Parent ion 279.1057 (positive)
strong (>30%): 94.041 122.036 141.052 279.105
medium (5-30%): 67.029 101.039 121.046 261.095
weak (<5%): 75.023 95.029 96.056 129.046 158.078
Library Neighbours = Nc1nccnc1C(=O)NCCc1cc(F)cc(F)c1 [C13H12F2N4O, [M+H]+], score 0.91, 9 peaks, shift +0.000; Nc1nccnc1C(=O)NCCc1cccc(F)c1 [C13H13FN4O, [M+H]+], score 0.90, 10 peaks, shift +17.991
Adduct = [M+H]+
Candidate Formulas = C13H12F2N4O (+1.8 ppm), C10H13F3N4O2 (-2.3 ppm), C15H18O3S (+2.7 ppm), C7H17ClF2N4O3 (+9.7 ppm); 26 CHNOPSFCl formulas within 10 ppm
Formula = C13H12F2N4O
Smiles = Nc1nccnc1C(=O)NCCc1c(F)cccc1F
Name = 3-amino-N-[2-(2,6-difluorophenyl)ethyl]pyrazine-2-carboxamide
Instrument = Bruker timsTOF Pro 2
Collision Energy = 20/40/60 eV combined
Ccs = 162.9
